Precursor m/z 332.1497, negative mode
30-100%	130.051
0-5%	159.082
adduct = [M-H]-
formula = C18H23NO5
precursor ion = C18H22NO5-
name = 4-[2-(6-methoxy-1,2,3,4-tetrahydronaphthalen-1-yl)acetyl]morpholine-2-carboxylic acid
smiles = COc1ccc2c(c1)CCCC2CC(=O)N1CCOC(C(=O)O)C1
instrument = Bruker timsTOF Pro 2
collision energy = 60 eV
ccs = 183.6
